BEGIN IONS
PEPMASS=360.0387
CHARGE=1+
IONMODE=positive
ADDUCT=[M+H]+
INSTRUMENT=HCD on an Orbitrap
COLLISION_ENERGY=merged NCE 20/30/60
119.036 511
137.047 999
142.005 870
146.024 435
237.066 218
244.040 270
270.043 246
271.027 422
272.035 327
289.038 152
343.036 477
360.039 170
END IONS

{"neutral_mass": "359.0309", "candidate_formulas": "C11H7F2N5O7 (+0.2 ppm), C16H10ClN3O5 (+1.5 ppm), C10H2F5N9O (+3.3 ppm), C14H6FN5O6 (+3.4 ppm), C10H12ClF2N3O7 (-4.9 ppm); 68 CHNOPSFCl formulas within 5 ppm", "formula": "C16H10ClN3O5", "fragments": "343.036 C16H10ClN3O4+, 289.038 C14H10ClN2O3+, 272.035 C14H9ClN2O2+, 271.027 C14H8ClN2O2+, 270.043 C14H9ClN3O+, 237.066 C14H9N2O2+, 146.024 C8H4NO2+, 142.005 C6H5ClNO+"}
